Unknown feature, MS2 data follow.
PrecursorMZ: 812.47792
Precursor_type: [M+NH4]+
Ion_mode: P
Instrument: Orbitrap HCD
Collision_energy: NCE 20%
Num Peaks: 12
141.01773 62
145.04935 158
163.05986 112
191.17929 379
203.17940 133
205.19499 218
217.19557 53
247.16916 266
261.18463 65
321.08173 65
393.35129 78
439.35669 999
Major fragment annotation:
439.35669 C30H47O2+; 247.16916 C16H23O2+; 191.17929 C14H23+
What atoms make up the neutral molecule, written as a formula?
C42H66O14
How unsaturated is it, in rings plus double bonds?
10
Structural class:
Prenol lipids
What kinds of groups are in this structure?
carboxylic acid; alcohol; glycoside
Identified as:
Zingibroside R1
Tentative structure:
CC1(C)CCC2(C(=O)O)CCC3(C)C(=CCC4C5(C)CCC(OC6OC(C(=O)O)C(O)C(O)C6OC6OC(CO)C(O)C(O)C6O)C(C)(C)C5CCC43C)C2C1
